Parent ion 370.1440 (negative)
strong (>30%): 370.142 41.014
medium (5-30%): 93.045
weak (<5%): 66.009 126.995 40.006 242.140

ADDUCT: [M-H]-
NEUTRAL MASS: 371.1513
CANDIDATE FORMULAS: C19H22ClN5O (0.0 ppm), C16H25N3O5S (-0.6 ppm), C11H26ClN7O3S (+1.7 ppm); 41 CHNOPSFCl formulas within 5 ppm
FORMULA: C19H22ClN5O
SMILES: N#CNC(=NCCCCCCOc1ccc(Cl)cc1)Nc1ccncc1
INSTRUMENT: Orbitrap ID-X
COLLISION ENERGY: NCE 20
